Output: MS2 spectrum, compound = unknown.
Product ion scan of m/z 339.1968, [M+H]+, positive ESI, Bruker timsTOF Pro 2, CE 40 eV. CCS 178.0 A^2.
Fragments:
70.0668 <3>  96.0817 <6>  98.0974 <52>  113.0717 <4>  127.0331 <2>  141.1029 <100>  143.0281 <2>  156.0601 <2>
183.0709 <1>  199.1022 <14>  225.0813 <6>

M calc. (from [M+H]+): 339.1968 - 1.0073 = 338.1895 Da
Mass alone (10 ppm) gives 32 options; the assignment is C15H26N6OS, error +1.9 ppm, RDBE 6.
Explaining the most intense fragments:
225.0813 C9H13N4OS+, loss of C6H14N2
199.1022 C8H15N4S+, loss of C7H12N2O
141.1029 C7H13N2O+, loss of C8H14N4S
98.0974 C6H12N+, loss of C9H15N5OS
96.0817 C6H10N+, loss of C9H17N5OS
Identified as CCc1nsc(N2CCN(C(=O)NC3CCN(C)CC3)CC2)n1 (molecular formula C15H26N6OS).
